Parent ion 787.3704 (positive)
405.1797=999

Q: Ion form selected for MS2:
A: [2M+Na]+
Q: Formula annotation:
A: C22H26N2O4
Q: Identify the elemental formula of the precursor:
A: C44H52N4NaO8+
Q: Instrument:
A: Bruker timsTOF Pro 2
Q: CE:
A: 60 eV
Q: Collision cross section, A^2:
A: 262.6
